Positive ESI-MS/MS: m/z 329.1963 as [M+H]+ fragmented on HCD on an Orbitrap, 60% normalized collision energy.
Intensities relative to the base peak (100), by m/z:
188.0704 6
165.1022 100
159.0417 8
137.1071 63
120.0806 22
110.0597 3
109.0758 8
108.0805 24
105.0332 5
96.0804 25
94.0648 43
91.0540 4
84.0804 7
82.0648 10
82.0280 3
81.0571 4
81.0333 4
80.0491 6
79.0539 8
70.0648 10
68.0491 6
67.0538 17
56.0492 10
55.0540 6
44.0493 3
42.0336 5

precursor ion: C18H25N4O2+
fragments: 165.1022 C9H13N2O+, 137.1071 C8H13N2+, 108.0805 C7H10N+, 96.0804 C6H10N+, 94.0648 C6H8N+
formula: C18H24N4O2
rdbe: 9
name: 4-(5-AMINO-4-METHYL-1,2-OXAZOL-3-YL)-N-(2-PHENYLETHYL)PIPERIDINE-1-CARBOXAMIDE
smiles: Cc1c(C2CCN(C(=O)NCCc3ccccc3)CC2)noc1N
